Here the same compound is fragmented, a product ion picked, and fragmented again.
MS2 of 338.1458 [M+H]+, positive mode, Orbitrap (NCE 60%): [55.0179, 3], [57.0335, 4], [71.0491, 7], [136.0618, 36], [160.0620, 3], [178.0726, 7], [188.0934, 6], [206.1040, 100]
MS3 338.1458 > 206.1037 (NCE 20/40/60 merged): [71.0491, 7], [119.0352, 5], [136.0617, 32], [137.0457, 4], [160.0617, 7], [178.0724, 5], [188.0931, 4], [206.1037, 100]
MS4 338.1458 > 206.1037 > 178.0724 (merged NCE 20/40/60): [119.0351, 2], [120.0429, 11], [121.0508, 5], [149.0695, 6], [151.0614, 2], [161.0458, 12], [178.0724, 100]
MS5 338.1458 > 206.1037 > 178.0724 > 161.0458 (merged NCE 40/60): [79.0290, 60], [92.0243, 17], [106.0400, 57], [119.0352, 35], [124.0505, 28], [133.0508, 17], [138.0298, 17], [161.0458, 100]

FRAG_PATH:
C14H20N5O5+ -(C5H8O4)-> C9H12N5O+ -(C2H4)-> C7H8N5O+ -(H3N)-> C7H5N4O+
Formula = C14H19N5O5
Class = Nucleosides, nucleotides, and analogues / Purine nucleosides
Name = Tecadenoson
Smiles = OCC1OC(n2cnc3c(NC4CCOC4)ncnc32)C(O)C1O
